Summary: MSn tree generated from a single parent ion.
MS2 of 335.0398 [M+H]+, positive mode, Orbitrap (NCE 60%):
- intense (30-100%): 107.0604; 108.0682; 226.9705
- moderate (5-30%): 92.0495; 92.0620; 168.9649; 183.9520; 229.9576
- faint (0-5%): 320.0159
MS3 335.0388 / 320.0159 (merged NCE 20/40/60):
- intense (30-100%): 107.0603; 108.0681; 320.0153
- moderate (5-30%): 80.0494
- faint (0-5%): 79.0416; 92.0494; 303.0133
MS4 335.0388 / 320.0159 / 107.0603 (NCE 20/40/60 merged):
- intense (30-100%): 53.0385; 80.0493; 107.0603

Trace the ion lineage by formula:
C15H16BrN2O2+, minus CH3 gives C14H13BrN2O2+, minus C8H6BrO2 gives C6H7N2+
Formula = C15H15BrN2O2
Smiles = COc1c(C)cc(Br)cc1C(=O)NCc1cccnc1
